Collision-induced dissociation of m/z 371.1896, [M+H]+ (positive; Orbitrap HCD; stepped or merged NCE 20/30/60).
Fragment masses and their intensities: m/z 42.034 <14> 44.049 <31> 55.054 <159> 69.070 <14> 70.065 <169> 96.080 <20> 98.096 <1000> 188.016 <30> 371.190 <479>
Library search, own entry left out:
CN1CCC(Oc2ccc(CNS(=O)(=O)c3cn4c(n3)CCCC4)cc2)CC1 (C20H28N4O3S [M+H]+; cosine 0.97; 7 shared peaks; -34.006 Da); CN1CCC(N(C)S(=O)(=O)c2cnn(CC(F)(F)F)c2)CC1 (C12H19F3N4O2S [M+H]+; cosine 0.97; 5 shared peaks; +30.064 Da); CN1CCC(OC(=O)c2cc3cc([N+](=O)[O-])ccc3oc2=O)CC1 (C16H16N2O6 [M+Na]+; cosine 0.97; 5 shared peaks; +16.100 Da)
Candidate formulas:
C20H26N4OS (-1.1 ppm), C21H32Cl2O (-1.9 ppm), C17H33ClFO3P (-4.5 ppm), C14H31ClN4O3S (+4.8 ppm); 31 CHNOPSFCl formulas within 5 ppm
Candidate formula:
C20H26N4OS
Functional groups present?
amide, tertiary amine, pyridine, piperidine, piperazine, thiophene
What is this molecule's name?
1-(1-METHYLPIPERIDIN-4-YL)-4-[6-(THIOPHEN-2-YL)PYRIDINE-3-CARBONYL]PIPERAZINE
SMILES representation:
CN1CCC(N2CCN(C(=O)c3ccc(-c4cccs4)nc3)CC2)CC1
